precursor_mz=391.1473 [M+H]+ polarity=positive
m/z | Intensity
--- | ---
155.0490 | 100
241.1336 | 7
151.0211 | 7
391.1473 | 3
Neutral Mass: 390.1402
Formula: C23H22N2O2S
Fragments: 241.1336 C15H17N2O+, 155.0490 C11H7O+, 151.0211 C8H7OS+
Groups: amide; benzene ring; piperazine; thiophene
Smiles: O=C(c1cccc2ccccc12)N1CCN(C(=O)C2CC2c2cccs2)CC1
Instrument: Orbitrap ID-X
Collision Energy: NCE 20
